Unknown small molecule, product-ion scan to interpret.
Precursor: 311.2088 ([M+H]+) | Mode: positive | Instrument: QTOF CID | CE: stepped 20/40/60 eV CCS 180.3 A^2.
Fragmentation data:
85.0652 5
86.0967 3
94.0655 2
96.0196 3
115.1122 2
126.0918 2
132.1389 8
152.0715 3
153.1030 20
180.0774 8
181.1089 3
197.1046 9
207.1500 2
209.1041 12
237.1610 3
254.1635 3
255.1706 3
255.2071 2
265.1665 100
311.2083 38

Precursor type [M+H]+; M(neutral) = 311.2088 - 1.0073 = 310.2015 Da.
We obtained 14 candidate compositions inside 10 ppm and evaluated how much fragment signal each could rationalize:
C15H26N4O3 +3.3 ppm, 100%
C13H28F2N4S +4.0 ppm, 72%
C10H27ClN8O +6.1 ppm, 83%
Looks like C15H26N4O3 is the answer: fragments fit, +3.3 ppm, RDBE 5.
Sub-formulas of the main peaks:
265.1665 C13H21N4O2+, loss of ethanol (C2H6O)
209.1041 C9H13N4O2+, loss of C6H14O
197.1046 C8H13N4O2+, loss of C7H14O
180.0774 C8H10N3O2+, loss of C7H17NO
132.1389 C7H18NO+, loss of C8H9N3O2
96.0196 C3H2N3O+, loss of C12H25NO2
85.0652 C5H9O+, loss of C10H18N4O2
It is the C15H26N4O3 compound drawn as n1nc(C(=O)NC(COCC)C(C)C)cn1C1CCOCC1.
